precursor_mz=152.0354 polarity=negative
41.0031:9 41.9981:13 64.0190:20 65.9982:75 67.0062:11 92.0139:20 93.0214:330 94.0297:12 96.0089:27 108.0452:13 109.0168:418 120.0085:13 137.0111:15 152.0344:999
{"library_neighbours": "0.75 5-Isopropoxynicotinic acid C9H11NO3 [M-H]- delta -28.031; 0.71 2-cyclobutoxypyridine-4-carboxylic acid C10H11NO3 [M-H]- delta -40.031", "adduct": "[M-H]-", "neutral_mass": "153.0426", "formula": "C7H7NO3", "fragments": "109.0168 C5H3NO2-; 93.0214 C5H3NO-", "groups": "ester; methoxy; pyridine", "smiles": "COC(=O)c1ccc(O)cn1", "instrument": "Orbitrap ID-X, MSn scans merged into one pseudo-MS2", "collision_energy": "stepped or merged NCE 20/40/45/60"}
